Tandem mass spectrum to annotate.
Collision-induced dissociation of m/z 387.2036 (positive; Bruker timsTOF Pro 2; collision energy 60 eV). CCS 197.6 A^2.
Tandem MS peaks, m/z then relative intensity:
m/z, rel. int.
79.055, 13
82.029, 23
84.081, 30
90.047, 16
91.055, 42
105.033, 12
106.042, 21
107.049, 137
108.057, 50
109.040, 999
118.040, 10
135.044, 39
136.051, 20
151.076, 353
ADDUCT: [M+H]+
NEUTRAL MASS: 386.1954
PRECURSOR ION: C20H27N4O4+
FRAGMENTS: 151.076 C9H11O2+, 109.040 C5H5N2O+, 108.057 C5H6N3+, 107.049 C7H7O+, 91.055 C7H7+
DIAGNOSTIC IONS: 107.049 = hydroxybenzyl, 91.055 = benzyl/tropylium, 84.081 = tetrahydropyridinium (piperidine type)
FORMULA: C20H26N4O4
RDBE: 10
SMILES: COc1ccc(CC(=O)N2CCC(NC(=O)c3cnn(C)c3)CC2)cc1OC
